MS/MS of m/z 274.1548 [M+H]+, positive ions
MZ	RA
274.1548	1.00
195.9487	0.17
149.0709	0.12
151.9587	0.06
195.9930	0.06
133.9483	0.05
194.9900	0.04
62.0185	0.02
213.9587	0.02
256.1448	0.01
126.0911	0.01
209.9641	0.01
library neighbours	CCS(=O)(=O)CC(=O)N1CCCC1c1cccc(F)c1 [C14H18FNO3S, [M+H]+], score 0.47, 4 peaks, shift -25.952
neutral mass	273.1477
formula	C15H19N3O2
smiles	c1(NC(=O)c2cc(C(C)(C)C)on2)ncccc1CC
instrument	Orbitrap ID-X
collision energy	NCE 20%
